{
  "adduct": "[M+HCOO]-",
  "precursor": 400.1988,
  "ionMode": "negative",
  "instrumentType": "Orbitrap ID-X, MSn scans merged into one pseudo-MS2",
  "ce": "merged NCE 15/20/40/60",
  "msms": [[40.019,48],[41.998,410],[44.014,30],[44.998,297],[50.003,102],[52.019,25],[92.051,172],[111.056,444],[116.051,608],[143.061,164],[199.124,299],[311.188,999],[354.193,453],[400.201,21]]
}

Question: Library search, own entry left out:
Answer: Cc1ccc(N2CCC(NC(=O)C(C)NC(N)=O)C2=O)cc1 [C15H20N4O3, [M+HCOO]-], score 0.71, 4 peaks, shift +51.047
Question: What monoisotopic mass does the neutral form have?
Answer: 355.2008
Question: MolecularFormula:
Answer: C19H25N5O2
Question: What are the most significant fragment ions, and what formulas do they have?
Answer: 354.193 C19H24N5O2-, 311.188 C18H23N4O-, 199.124 C13H15N2-, 111.056 C5H7N2O-, 41.998 CNO-
Question: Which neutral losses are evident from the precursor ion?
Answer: CH2O2 (formic acid from the adduct) to 354.193
Question: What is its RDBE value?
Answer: 10
Question: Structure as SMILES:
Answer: CC(C)(C)c1nn(-c2ccccc2)cc1C(=O)NC1CCN(C(N)=O)C1
